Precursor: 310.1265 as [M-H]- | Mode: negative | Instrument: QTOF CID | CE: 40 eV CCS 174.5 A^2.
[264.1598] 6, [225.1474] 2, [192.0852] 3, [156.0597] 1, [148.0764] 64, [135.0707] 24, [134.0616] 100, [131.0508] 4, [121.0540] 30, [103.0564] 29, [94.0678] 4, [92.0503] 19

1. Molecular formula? C16H19F2NO3
2. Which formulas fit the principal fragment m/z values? 148.0764 C9H10NO-, 134.0616 C8H8NO-, 131.0508 C9H7O-, 92.0503 C6H6N-
3. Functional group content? carboxylic acid, amide, benzene ring
4. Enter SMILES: CC1(C)C(CNC(=O)CCc2ccc(C(=O)O)cc2)C1(F)F
5. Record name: 4-(2-{[(2,2-difluoro-3,3-dimethylcyclopropyl)methyl]carbamoyl}ethyl)benzoic acid
